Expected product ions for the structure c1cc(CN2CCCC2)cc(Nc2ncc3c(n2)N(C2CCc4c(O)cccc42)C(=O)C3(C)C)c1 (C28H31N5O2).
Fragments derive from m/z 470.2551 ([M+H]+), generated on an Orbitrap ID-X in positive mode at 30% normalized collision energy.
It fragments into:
peak_mz      Abundance    annotation
70.0650      0.058        C4H8N+
133.0647     0.056        C9H9O+
267.1242     0.874        C15H15N4O+
269.1398     0.137        C15H17N4O+
338.1976     1.000        C19H24N5O+
399.1817     0.077        C24H23N4O2+
470.2547     0.082        C28H32N5O2+
